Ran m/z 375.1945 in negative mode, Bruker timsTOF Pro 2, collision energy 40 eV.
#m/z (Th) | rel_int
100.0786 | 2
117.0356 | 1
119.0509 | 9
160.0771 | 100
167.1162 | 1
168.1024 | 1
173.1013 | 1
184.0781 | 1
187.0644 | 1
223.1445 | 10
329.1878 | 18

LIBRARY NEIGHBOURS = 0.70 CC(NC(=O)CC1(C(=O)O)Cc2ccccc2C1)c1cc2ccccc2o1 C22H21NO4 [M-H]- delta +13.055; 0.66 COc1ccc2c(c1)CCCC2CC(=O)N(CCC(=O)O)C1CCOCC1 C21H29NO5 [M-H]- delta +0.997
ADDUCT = [M+HCOO]-
FORMULA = C19H26N2O3
FRAGMENTS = 329.1878 C19H25N2O3-, 160.0771 C10H10NO-, 119.0509 C8H7O-
GROUPS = amide; benzene ring; furan
SMILES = CC(NC(=O)CCCNC(=O)C(C)(C)C)c1cc2ccccc2o1
